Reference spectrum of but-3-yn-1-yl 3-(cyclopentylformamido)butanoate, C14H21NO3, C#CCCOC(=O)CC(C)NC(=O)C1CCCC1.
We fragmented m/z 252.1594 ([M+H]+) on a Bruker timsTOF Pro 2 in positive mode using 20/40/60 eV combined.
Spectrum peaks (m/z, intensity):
MAJOR, > 30 %: 69.070,86.060,97.065,140.108,156.103,182.119
MODERATE, 5–30 %: 114.092,252.161
